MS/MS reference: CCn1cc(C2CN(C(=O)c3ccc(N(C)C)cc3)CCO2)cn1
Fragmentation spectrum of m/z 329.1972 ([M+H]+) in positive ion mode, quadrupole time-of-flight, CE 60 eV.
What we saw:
148.077 100.0 "C9H10NO+"
120.082 35.3 "C8H10N+"
95.024 29.6 "C4H3N2O+"
105.058 25.7 "C7H7N+"
91.055 16.8 "C7H7+"
77.039 16.6 "C6H5+"
79.055 13.3 "C6H7+"
104.050 10.3 "C7H6N+"
118.066 9.7 "C8H8N+"
123.056 8.5 "C6H7N2O+"
212.119 8.3 "C13H14N3+"
93.071 6.1
119.073 5.6 "C8H9N+"
103.055 5.4 "C8H7+"
171.092 4.7 "C11H11N2+"
92.050 2.9 "C6H6N+"
144.082 2.6 "C10H10N+"
198.103 2.5
130.066 2.4 "C9H8N+"
CCS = 185.3
